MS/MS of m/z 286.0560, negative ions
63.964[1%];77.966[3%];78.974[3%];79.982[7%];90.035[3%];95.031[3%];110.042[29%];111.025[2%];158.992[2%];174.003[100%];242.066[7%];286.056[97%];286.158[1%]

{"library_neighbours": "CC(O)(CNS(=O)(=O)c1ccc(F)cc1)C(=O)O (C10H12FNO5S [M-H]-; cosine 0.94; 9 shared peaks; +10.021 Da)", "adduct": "[M-H]-", "formula": "C12H14FNO4S", "smiles": "O=C(O)C1CCC(NS(=O)(=O)c2ccc(F)cc2)C1", "instrument": "Bruker timsTOF Pro 2", "collision_energy": "20/40/60 eV combined", "ccs": "159.2"}
